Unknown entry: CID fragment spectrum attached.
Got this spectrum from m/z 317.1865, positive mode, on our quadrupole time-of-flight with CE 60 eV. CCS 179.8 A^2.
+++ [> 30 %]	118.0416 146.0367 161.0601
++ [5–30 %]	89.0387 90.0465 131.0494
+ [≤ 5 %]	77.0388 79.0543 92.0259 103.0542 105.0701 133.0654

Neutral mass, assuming [M+H]+: 317.1865 - 1.0073 = 316.1792 Da.
Tolerance 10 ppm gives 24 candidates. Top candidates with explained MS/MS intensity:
C11H24N8OS -0.5 ppm, 58%
C18H24N2O3 +1.7 ppm, 100%
C12H25N6O2P +4.9 ppm, 74%
C11H21FN8O2 +6.6 ppm, 74%
Fragments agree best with C18H24N2O3, which has 8 rings plus double bonds and a +1.7 ppm error.
Which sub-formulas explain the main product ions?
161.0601 C10H9O2+, loss of C8H16N2O
146.0367 C9H6O2+, loss of C9H19N2O
131.0494 C9H7O+, loss of C9H18N2O2
118.0416 C8H6O+, loss of C10H19N2O2
90.0465 C7H6+, loss of C11H19N2O3
89.0387 C7H5+, loss of C11H20N2O3
77.0388 C6H5+, loss of C12H20N2O3; phenyl
Candidate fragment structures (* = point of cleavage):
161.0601 *Cc1cc2cc(OC)ccc2o1
146.0367 *c1cc2cc(OC)ccc2o1
131.0494 *Cc1cc2cc(*)ccc2o1
118.0416 *c1ccc2oc(*)cc2c1
Candidate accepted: O=C(C1CCCN(Cc2cc3cc(OC)ccc3o2)C1)N(C)C, C18H24N2O3.
